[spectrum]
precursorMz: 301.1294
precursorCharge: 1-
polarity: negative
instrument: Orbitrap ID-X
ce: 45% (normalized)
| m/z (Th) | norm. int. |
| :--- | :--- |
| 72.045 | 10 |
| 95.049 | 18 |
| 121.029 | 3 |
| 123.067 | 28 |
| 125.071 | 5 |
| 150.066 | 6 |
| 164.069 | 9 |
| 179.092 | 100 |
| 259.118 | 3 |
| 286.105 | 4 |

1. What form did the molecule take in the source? [M-H]-
2. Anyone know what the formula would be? C15H18N4O3
3. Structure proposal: N1C(=O)C(C)Cc2c(NC(=O)c3cc(C)oc3C)nn(C)c21
